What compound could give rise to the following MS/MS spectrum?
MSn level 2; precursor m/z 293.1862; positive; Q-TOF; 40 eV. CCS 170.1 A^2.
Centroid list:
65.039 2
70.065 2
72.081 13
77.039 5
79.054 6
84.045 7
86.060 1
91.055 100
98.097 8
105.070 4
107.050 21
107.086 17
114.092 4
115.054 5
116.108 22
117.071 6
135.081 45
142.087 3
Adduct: [M+H]+
Neutral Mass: 292.1787
Precursor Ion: C16H25N2O3+
Fragments: 135.081 C9H11O+; 116.108 C6H14NO+; 107.086 C8H11+; 107.050 C7H7O+; 91.055 C7H7+
Diagnostic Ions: 91.055 = benzyl/tropylium, 77.039 = phenyl
Formula: C16H24N2O3
Groups: urea, benzene ring
Smiles: CCOc1ccccc1CNC(=O)N1CCCOC(C)C1
